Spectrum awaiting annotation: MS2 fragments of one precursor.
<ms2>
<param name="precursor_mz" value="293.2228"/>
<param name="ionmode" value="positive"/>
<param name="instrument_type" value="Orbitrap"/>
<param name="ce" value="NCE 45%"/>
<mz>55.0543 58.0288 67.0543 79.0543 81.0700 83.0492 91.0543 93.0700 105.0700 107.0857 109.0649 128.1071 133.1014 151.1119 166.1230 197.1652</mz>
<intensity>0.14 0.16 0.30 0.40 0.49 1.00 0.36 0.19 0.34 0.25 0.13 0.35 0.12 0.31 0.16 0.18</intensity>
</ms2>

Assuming [M+H]+, what neutral mass results? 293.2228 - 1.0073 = 292.2155 Da.
6 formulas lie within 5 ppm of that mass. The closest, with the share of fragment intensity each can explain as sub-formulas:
C10H28N8S -0.8 ppm, 19%
C17H28N2O2 +1.5 ppm, 100%
C14H29FN2O3 -2.4 ppm, 13%
C15H33O3P -4.1 ppm, 3%
C12H29ClN6 +4.5 ppm, 3%
Flag: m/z 83.0492 has no C10H28N8S-derived formula; C17H28N2O2 gives C5H7O+.
Consensus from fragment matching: C17H28N2O2 (+1.5 ppm error, RDBE 5).
Assigned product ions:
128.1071 C7H14NO+, loss of C10H15NO
91.0543 C7H7+, loss of C10H22N2O2
83.0492 C5H7O+, loss of C12H22N2O
81.0700 C6H9+, loss of C11H20N2O2
79.0543 C6H7+, loss of C11H22N2O2
Hence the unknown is N(C)C(=O)C1CCCC1NC1C2CCOC2C12CCCC2, corresponding to C17H28N2O2.
